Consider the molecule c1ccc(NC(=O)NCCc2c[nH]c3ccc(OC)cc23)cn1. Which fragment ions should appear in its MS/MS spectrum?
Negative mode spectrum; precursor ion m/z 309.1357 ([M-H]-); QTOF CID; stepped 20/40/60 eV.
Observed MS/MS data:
93.0455 Th, 476
144.0457 Th, 643
174.0798 Th, 557
189.1034 Th, 999
190.1009 Th, 23
309.1378 Th, 28
CCS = 187.9
